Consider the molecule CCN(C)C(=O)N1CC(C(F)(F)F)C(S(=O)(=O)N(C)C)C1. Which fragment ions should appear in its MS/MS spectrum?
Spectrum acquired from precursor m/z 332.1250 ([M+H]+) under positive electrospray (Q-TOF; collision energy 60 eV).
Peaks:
82.066 521
86.061 999
89.020 214
109.027 352
116.031 648
144.026 163
146.078 140
166.085 608
